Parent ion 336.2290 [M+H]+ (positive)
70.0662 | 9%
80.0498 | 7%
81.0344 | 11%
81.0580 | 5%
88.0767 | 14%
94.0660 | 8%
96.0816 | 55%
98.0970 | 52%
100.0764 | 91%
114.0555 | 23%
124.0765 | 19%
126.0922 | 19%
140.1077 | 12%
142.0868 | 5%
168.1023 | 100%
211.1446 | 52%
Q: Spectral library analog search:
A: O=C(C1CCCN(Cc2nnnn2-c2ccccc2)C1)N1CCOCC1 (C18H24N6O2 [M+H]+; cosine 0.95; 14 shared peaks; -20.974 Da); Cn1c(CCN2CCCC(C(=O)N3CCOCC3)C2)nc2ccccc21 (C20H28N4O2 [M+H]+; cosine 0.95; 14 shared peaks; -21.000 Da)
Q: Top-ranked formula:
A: C18H29N3O3
Q: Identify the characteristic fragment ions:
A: 100.0764 = methylene-morpholinium
Q: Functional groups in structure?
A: amide; tertiary amine; piperidine; morpholine
Q: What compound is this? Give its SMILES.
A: CC(C)(C)c1cnc(CN2CCCC(C(=O)N3CCOCC3)C2)o1
Q: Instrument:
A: Bruker timsTOF Pro 2
Q: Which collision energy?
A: 60 eV
Q: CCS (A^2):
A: 186.8
